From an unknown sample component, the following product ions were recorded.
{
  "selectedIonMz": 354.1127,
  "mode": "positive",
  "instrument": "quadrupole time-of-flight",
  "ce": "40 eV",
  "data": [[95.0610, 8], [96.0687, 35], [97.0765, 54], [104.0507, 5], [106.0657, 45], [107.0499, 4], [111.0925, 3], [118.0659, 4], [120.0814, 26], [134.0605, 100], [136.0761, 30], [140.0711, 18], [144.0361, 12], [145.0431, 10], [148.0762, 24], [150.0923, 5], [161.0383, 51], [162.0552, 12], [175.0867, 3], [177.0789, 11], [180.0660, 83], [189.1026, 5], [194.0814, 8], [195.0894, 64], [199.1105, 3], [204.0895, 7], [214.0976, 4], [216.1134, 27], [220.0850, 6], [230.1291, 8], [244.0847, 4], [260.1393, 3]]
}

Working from [M+H]+: M = 354.1127 - 1.0073 = 353.1054 Da.
Taking C15H19N3O5S from the 92 candidates at 10 ppm (+2.5 ppm error, RDBE 8).
Reading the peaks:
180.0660 C9H10NO3+, loss of C6H10N2O2S
162.0552 C9H8NO2+, loss of C6H12N2O3S
148.0762 C9H10NO+, loss of C6H10N2O4S
136.0761 C8H10NO+, loss of C7H10N2O4S
134.0605 C8H8NO+, loss of C7H12N2O4S
120.0814 C8H10N+, loss of C7H10N2O5S
106.0657 C7H8N+, loss of C8H12N2O5S
97.0765 C5H9N2+, loss of C10H11NO5S
96.0687 C5H8N2+, loss of C10H12NO5S
Final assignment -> 3-[3-(1,2-dimethyl-1H-imidazole-5-sulfonamido)-4-methoxyphenyl]propanoic acid, C15H19N3O5S, COc1ccc(CCC(=O)O)cc1NS(=O)(=O)c1cnc(C)n1C
